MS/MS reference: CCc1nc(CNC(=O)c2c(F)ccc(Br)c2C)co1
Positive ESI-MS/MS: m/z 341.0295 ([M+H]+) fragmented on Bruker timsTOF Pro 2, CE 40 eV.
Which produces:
82.066,0.10 107.030,0.02 108.038,0.07 110.061,0.05 136.032,0.03 186.956,0.23 214.951,1.00
